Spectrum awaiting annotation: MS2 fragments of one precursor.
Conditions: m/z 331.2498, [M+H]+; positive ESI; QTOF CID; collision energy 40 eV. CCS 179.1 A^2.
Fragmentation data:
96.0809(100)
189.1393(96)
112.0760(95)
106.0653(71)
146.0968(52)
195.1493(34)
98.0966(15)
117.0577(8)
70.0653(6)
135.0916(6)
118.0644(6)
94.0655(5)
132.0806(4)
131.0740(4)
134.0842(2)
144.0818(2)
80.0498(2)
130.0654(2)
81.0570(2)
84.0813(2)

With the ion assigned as [M+H]+, the free molecule has mass 331.2498 - 1.0073 = 330.2425.
10 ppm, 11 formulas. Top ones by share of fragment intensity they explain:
C19H30N4O +1.7 ppm, 99%
C16H31FN4O2 -1.8 ppm, 55%
C17H35N2O2P -3.3 ppm, 53%
C16H34N4OS -8.5 ppm, 51%
Final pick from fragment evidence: C19H30N4O, at +1.7 ppm, RDBE 7.
Top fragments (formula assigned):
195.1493 C11H19N2O+, loss of C8H12N2
189.1393 C12H17N2+, loss of C7H14N2O
146.0968 C10H12N+, loss of C9H19N3O
112.0760 C6H10NO+, loss of C13H21N3
106.0653 C7H8N+, loss of C12H23N3O
98.0966 C6H12N+, loss of C13H19N3O
96.0809 C6H10N+, loss of C13H21N3O
The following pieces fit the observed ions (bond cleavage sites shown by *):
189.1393 *C1CCN(CCc2ccccn2)CC1
112.0760 *CCN1CCCC1=O
106.0653 *CCc1ccccn1
98.0966 *CN1CCC(*)CC1
Spectrum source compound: CN(CCN1CCCC1=O)C1CCN(CCc2ccccn2)CC1, C19H30N4O.
